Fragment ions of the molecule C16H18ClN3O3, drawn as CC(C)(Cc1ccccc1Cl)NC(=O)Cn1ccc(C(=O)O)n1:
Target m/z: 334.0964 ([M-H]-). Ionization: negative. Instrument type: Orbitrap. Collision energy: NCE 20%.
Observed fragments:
Mass	rel. int.	ion
124.051	100	C5H6N3O-
164.082	49	C8H10N3O-
290.106	27	C15H17ClN3O-
334.096	24	C16H17ClN3O3-
125.016	18	C7H6Cl-
41.998	4	CNO-
107.024	4	C5H3N2O-
83.024	4	C3H3N2O-
123.056	3
81.045	3	C4H5N2-
